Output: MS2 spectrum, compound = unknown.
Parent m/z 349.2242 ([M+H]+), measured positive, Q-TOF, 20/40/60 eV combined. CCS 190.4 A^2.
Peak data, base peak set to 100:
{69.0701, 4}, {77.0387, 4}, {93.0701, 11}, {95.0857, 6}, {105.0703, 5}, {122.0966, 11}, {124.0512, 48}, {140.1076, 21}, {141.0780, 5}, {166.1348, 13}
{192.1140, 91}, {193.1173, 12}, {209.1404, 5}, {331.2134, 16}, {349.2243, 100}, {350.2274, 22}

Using [M+H]+, the arithmetic 349.2242 - 1.0073 gives 348.2169 Da for M.
Filtering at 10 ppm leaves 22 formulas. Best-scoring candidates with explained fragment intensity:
C11H28N10OS +0.3 ppm, 54%
C18H28N4O3 +2.2 ppm, 88%
C12H29N8O2P +5.2 ppm, 54%
C11H25FN10O2 +6.7 ppm, 54%
C14H24N10O +10.0 ppm, 82%
Scoring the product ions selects C18H28N4O3 (mass error +2.2 ppm, RDBE 7).
Product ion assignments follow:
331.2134 C18H27N4O2+, loss of water (H2O)
192.1140 C10H14N3O+, loss of C8H15NO2
166.1348 C9H16N3+, loss of C9H13NO3
141.0780 C5H9N4O+, loss of C13H20O2
140.1076 C8H14NO+, loss of C10H15N3O2
124.0512 C5H6N3O+, loss of C13H23NO2
122.0966 C8H12N+, loss of C10H17N3O3
95.0857 C7H11+, loss of C11H18N4O3
93.0701 C7H9+, loss of C11H20N4O3
Suggested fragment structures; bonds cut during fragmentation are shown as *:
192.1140 *C(=O)Nc1cn(C)nc1C1CCCC1
166.1348 *Nc1cn(C)nc1C1CCCC1
141.0780 *NC(=O)Nc1cn(C)nc1*
124.0512 *C(=O)Nc1cn(C)nc1*
The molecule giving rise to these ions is Cn1cc(NC(=O)NCC2CC3CC2C(O)C3O)c(C2CCCC2)n1 (C18H28N4O3).
